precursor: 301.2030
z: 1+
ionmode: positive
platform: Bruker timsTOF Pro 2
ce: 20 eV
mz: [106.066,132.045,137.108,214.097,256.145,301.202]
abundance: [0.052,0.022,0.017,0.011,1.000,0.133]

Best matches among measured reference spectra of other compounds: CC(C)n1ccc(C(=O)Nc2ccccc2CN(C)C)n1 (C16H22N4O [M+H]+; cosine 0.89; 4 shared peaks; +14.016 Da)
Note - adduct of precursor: [M+H]+
exact_mass_neutral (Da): 300.1950
Formulas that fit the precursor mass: C14H25FN4O2 (-1.4 ppm), C17H24N4O (+2.4 ppm), C11H26F2N4O3 (-5.2 ppm), C12H24F4N4 (+6.7 ppm), C16H28O5 (+6.8 ppm); 11 CHNOPSFCl formulas within 10 ppm
Top-ranked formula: C17H24N4O
Precursor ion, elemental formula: C17H25N4O+
Note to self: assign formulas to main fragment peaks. 256.145 C15H18N3O+; 106.066 C7H8N+
Proposed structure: CCNCc1ccccc1NC(=O)c1cc(C(C)C)n(C)n1
